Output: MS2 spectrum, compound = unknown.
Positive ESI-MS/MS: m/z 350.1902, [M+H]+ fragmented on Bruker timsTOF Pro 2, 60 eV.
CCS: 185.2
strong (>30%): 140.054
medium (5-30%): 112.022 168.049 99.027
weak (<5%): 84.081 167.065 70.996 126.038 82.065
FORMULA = C18H27N3O2S
SMILES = Cc1nc(CCCC(=O)NC2(C(=O)NCC3CC3)CCCC2)cs1
